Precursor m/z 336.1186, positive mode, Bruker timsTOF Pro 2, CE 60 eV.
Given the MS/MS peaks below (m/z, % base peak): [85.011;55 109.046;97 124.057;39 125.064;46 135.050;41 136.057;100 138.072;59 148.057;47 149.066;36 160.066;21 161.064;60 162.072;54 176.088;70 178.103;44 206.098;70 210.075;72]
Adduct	[M+H]+
Neutral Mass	335.1104
Precursor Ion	C16H19FN3O2S+
Fragments	210.075 C11H13FNS+, 206.098 C12H13FNO+, 176.088 C11H11FN+, 162.072 C10H9FN+, 138.072 C8H9FN+, 136.057 C8H7FN+, 109.046 C7H6F+, 85.011 C4H5S+
Diagnostic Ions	109.046 = fluorobenzyl
Formula	C16H18FN3O2S
Rdbe	9
Groups	lactam; thioether; benzene ring; aryl fluoride
Smiles	Cc1cc(F)ccc1N1CCCC(SCc2noc(C)n2)C1=O
